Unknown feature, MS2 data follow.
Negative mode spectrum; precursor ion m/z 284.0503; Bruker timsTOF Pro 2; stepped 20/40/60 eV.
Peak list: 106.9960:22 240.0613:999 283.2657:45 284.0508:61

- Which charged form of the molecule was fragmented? [M-H]-
- m/z 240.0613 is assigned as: C13H10N3S-
- Elemental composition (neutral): C14H11N3O2S
- double_bond_equivalents: 11
- Predicted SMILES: Cn1nccc1C=Cc1nc2ccc(C(=O)O)cc2s1
